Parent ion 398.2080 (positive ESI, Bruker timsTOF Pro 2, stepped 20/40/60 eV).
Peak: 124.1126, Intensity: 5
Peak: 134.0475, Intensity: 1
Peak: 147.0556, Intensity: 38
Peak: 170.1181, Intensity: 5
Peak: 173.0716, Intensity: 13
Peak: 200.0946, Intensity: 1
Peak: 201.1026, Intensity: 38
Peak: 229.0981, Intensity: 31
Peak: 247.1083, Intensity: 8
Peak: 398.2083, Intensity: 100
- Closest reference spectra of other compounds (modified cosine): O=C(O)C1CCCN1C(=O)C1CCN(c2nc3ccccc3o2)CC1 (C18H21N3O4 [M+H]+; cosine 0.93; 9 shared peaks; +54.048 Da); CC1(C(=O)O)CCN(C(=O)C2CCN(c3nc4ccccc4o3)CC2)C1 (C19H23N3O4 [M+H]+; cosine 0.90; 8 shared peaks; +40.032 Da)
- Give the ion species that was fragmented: [M+H]+
- Formula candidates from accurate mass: C22H27N3O4 (+1.4 ppm), C15H24F5N7 (-1.5 ppm), C14H28F5N3O4 (+1.8 ppm), C27H27NO2 (-8.7 ppm); 71 CHNOPSFCl formulas within 10 ppm
- Give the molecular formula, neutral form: C22H27N3O4
- Precursor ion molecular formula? C22H28N3O4+
- Determine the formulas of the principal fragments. 229.0981 C13H13N2O2+, 201.1026 C12H13N2O+, 147.0556 C8H7N2O+
- Which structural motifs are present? carboxylic acid; amide; benzene ring; piperidine; pyrrolidine
- Annotation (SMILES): c1(N2CCC(C(=O)N3C(C(=O)O)CC4CCCCC43)CC2)nc2ccccc2o1
